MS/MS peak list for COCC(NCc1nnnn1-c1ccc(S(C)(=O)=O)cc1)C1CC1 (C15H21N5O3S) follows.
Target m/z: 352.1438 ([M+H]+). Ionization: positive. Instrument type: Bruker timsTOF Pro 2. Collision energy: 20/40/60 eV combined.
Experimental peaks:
| mass | RelativeIntensity | annotation |
| :-: | :-: | :-: |
| 67.0547 | 0.14 | C5H7+ |
| 96.0812 | 0.35 | C6H10N+ |
| 99.0809 | 0.58 | C6H11O+ |
| 128.1076 | 1.00 | C7H14NO+ |
| 131.0611 | 0.09 |  |
| 146.0608 | 0.05 |  |
| 200.1192 | 0.05 |  |
| 209.0384 | 0.12 |  |
| 225.0449 | 0.21 | C8H9N4O2S+ |
| 254.0713 | 0.31 | C9H12N5O2S+ |
| 323.1178 | 0.06 | C14H19N4O3S+ |
| 352.1444 | 0.13 | C15H22N5O3S+ |
